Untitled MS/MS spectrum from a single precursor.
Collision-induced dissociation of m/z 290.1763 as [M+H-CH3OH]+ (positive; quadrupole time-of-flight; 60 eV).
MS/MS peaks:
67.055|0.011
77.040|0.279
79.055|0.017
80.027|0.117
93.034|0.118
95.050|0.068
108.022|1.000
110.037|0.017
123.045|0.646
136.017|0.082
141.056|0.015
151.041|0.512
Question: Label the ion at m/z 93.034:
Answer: C6H5O+
Question: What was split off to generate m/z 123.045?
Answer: C10H17NO
Question: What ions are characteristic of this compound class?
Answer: 77.040 = phenyl
Question: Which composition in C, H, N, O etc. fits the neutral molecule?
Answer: C18H27NO4
Question: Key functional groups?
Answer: amide; methoxy; benzene ring
Question: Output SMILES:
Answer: COc1cc(C(=O)NCC(C)(OC)C2CC2)ccc1OC(C)C
Question: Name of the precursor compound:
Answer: N-(2-cyclopropyl-2-methoxypropyl)-3-methoxy-4-(propan-2-yloxy)benzamide
